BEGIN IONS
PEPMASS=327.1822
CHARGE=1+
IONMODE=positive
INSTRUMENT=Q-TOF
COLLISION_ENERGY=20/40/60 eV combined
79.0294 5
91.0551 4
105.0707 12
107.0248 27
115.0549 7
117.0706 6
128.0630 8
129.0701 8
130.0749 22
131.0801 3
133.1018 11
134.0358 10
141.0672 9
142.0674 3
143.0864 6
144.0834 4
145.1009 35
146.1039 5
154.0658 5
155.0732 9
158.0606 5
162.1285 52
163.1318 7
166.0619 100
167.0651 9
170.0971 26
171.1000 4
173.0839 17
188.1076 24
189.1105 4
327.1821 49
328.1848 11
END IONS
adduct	[M+H]+
neutral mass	326.1743
precursor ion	C18H23N4O2+
fragments	170.0971 C12H12N+, 166.0619 C7H8N3O2+, 162.1285 C11H16N+, 145.1009 C11H13+, 107.0248 C5H3N2O+
formula	C18H22N4O2
rdbe	10
groups	methoxy, urea, benzene ring, pyrimidine
smiles	COCc1cc(NC(=O)N2CCc3c(C)cc(C)cc3C2)ncn1
